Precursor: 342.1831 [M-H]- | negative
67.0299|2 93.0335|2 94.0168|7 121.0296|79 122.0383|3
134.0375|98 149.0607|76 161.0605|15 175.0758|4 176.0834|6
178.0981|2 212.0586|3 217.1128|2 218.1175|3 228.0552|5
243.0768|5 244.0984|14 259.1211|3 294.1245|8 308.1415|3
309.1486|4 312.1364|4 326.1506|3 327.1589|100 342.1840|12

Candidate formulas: C12H31ClN5O2P (0.0 ppm), C16H26FN3O4 (-1.0 ppm), C19H25N3O3 (+2.3 ppm), C13H27F2N3O5 (-4.4 ppm); 39 CHNOPSFCl formulas within 10 ppm
Predicted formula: C19H25N3O3
Key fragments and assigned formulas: 327.1589 C18H21N3O3-, 161.0605 C10H9O2-, 149.0607 C9H9O2-, 134.0375 C6H4N3O-, 121.0296 C7H5O2-
Neutral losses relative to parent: CH3 (a methyl radical) to 327.1589
Groups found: amide; methoxy; benzene ring; piperidine; pyrazole
In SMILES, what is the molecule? COc1ccc(CCC2CCCCN2C(=O)c2cc[nH]n2)cc1OC
Library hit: 2-[2-(3,4-dimethoxyphenyl)ethyl]-1-(1H-pyrazole-3-carbonyl)piperidine
Instrument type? Bruker timsTOF Pro 2
CE: 40 eV
Collision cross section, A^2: 184.5
